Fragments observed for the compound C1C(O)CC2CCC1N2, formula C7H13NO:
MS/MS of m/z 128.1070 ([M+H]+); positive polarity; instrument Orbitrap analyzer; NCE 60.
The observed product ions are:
```
44.0494: 237
55.0541: 160
67.0540: 999
84.0806: 797
91.0540: 328
93.0696: 357
95.0489: 285
128.1069: 418
```
